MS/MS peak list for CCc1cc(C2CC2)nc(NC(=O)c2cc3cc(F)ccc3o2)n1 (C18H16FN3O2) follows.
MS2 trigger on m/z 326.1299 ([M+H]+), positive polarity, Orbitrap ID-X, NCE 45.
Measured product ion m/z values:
mz,intensity,formula
92.0494,6,C6H6N+
106.0650,2,
107.0292,2,C7H4F+
119.0602,9,C7H7N2+
120.0807,3,
130.0651,3,C9H8N+
132.0681,27,C8H8N2+
146.0838,2,C9H10N2+
147.0916,34,C9H11N2+
163.0189,100,C9H4FO2+
165.1022,73,
190.0974,62,C10H12N3O+
294.1042,9,C17H13FN3O+
308.1194,4,C18H15FN3O+
326.1299,30,C18H17FN3O2+
